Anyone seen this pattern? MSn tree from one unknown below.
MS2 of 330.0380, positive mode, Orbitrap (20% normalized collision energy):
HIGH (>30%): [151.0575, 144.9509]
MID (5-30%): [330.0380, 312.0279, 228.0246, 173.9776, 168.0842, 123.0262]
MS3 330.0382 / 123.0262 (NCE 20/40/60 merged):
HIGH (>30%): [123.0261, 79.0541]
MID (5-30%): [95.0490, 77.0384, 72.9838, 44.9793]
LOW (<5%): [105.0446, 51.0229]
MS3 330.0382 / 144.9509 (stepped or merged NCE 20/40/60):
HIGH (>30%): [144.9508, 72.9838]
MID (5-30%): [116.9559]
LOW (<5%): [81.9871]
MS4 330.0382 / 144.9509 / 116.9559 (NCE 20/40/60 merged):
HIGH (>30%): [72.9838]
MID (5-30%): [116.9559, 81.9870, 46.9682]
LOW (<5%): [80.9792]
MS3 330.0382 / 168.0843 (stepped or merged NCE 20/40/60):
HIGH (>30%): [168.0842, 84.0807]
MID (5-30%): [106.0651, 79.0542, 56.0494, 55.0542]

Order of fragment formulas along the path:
C14H17ClNO2S2+, minus C7H10ClNO2S gives C7H7S+
C14H17ClNO2S2+, minus C9H15NOS gives C5H2ClOS+, minus CO gives C4H2ClS+
C14H17ClNO2S2+, minus C5H3ClO2S gives C9H14NS+
ADDUCT: [M+H]+
FORMULA: C14H16ClNO2S2
SMILES: N(CCC(CCO)c1cccs1)C(=O)c1ccc(Cl)s1
